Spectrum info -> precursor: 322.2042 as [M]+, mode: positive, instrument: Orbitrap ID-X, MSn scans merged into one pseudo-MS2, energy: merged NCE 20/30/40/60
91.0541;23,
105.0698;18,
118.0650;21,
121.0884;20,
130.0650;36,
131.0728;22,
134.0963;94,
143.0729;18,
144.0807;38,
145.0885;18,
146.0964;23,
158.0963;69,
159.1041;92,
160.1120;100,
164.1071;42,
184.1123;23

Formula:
C21H26N2O
Major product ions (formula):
160.1120 C11H14N+, 159.1041 C11H13N+, 134.0963 C9H12N+
Translate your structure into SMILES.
Cc1ccc(NCC(O)Cn2c(C)c(C)c3ccccc32)cc1C
